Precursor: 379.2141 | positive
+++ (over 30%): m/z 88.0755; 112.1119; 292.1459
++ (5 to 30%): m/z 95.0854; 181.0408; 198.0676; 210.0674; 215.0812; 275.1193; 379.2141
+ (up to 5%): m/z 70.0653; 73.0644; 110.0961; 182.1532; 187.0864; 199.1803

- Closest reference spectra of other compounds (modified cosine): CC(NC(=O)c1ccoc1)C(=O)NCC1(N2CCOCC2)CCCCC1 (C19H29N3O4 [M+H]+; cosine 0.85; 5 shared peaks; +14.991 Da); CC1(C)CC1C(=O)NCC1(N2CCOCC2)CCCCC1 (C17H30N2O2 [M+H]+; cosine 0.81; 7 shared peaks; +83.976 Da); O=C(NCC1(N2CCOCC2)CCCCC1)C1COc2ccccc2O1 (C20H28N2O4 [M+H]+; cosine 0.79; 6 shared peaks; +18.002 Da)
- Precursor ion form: [M+H]+
- Possible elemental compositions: C19H27FN4O3 (+0.3 ppm), C15H26N10S (+1.5 ppm), C19H35FO2S2 (+1.5 ppm), C12H24F2N10O2 (+4.4 ppm); 26 CHNOPSFCl formulas within 5 ppm
- So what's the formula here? C19H27FN4O3
- Fragment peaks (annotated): 292.1459 C15H19FN3O2+; 112.1119 C7H14N+; 88.0755 C4H10NO+
- SMILES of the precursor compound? NC(=O)c1ccc(F)c(NC(=O)NCC2(N3CCOCC3)CCCCC2)c1
- Instrument: Orbitrap ID-X
- Energy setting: NCE 30
